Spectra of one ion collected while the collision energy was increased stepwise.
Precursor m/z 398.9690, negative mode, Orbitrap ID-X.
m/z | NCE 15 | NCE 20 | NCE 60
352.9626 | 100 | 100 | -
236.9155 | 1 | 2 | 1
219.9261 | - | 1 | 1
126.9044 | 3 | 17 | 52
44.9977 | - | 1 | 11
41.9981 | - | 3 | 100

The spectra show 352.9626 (C9H10IN2O5-) as the strongest signal at low energy, with 41.9981 (CNO-) taking its place at high energy.
adduct	[M+HCOO]-
fragments	352.9626 C9H10IN2O5-, 126.9044 I-, 41.9981 CNO-
formula	C9H11IN2O5
smiles	O=c1[nH]c(=O)n(C2CC(O)C(CO)O2)cc1I
name	idoxuridine
